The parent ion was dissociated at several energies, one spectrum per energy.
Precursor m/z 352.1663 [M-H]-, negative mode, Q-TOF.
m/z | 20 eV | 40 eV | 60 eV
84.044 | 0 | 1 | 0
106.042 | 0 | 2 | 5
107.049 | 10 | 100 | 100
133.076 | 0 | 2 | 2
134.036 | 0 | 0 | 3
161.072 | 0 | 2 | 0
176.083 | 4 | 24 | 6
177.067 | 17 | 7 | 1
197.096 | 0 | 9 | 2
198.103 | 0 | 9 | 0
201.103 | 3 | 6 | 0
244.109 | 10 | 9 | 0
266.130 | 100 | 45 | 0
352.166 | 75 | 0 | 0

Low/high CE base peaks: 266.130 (C16H16N3O-) / 107.049 (C7H7O-).
{"formula": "C20H23N3O3", "smiles": "CCC(Oc1ccccc1C)C(=O)Nc1ccc(NC(=O)C2CC2)nc1"}
